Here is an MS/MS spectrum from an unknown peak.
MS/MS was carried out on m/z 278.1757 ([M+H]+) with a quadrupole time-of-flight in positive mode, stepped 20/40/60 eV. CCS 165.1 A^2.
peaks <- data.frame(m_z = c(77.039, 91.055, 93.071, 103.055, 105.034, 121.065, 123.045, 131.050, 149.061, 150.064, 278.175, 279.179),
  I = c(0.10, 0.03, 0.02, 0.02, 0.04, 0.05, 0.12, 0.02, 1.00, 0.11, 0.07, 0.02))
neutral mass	277.1678
formula	C16H23NO3
smiles	CC(O)C1CCCCN1Cc1ccc2c(c1)OCCO2
name	1-{1-[(2,3-dihydro-1,4-benzodioxin-6-yl)methyl]piperidin-2-yl}ethan-1-ol
